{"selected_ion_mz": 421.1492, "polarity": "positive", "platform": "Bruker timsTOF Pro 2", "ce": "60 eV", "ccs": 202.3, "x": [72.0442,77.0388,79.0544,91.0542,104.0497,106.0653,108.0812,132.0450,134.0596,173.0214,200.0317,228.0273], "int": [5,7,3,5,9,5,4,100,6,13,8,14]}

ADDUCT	[M+H]+
FORMULA	C20H19F3N4O3
DIAGNOSTIC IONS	91.0542 = benzyl/tropylium, 77.0388 = phenyl
NAME	N-({3-[(dimethylcarbamoyl)amino]phenyl}methyl)-4-(trifluoromethoxy)-1H-indole-2-carboxamide
SMILES	CN(C)C(=O)Nc1cccc(CNC(=O)c2cc3c(OC(F)(F)F)cccc3[nH]2)c1
